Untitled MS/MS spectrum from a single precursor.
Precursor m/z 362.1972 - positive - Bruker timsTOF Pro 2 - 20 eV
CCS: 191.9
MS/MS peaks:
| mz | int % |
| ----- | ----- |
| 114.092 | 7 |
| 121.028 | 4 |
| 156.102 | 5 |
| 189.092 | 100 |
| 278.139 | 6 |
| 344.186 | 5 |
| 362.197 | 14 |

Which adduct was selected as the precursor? [M+H]+. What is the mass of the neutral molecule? 361.1889. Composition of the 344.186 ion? C20H26NO4+. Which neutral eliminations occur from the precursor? H2O (water) to 344.186. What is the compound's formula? C20H27NO5. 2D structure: C1CC(N(CCC(=O)O)C(=O)c2cccc(OC3CCCC3)c2)CCO1.
